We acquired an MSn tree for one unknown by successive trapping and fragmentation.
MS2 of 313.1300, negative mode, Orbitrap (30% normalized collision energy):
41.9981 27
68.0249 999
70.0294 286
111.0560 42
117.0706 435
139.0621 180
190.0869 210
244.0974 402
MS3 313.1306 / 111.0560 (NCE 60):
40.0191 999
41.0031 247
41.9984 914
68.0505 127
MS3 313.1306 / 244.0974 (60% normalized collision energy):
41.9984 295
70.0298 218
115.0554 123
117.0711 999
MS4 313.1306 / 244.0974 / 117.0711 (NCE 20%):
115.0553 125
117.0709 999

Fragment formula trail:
C16H17N4O3-, minus C2H3N3 gives C14H14NO3-, minus C5H5NO3 gives C9H9-
adduct: [M-H]-
formula: C16H18N4O3
smiles: O=C(O)C1CN(C(=O)CCn2ccnn2)CC1c1ccccc1
